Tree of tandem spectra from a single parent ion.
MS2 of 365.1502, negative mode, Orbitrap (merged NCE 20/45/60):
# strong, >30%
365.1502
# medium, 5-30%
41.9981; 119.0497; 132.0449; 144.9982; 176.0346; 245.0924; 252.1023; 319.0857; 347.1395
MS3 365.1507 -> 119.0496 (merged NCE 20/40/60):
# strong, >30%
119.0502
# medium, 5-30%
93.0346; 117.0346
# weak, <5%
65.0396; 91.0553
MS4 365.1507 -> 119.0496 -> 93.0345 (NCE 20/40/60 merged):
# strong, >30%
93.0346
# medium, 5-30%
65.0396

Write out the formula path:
C21H21N2O4- -(C13H14N2O3)-> C8H7O- -(C2H2)-> C6H5O-
{"adduct": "[M-H]-", "formula": "C21H22N2O4", "smiles": "Cc1c(NC(=O)c2ccc3c(c2)CCO3)cccc1C(=O)N1CCOCC1"}
